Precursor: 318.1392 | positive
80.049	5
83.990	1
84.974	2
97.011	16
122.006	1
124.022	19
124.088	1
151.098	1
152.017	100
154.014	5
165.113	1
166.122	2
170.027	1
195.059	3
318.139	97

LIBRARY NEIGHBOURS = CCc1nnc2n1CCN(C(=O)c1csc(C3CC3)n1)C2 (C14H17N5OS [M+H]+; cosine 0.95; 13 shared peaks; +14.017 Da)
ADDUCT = [M+H]+
FORMULA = C15H19N5OS
PRECURSOR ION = C15H20N5OS+
FRAGMENTS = 152.017 C7H6NOS+; 124.022 C6H6NS+
SMILES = CC(C)c1nnc2n1CCN(C(=O)c1csc(C3CC3)n1)C2
INSTRUMENT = Bruker timsTOF Pro 2
COLLISION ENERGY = stepped 20/40/60 eV
CCS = 179.6
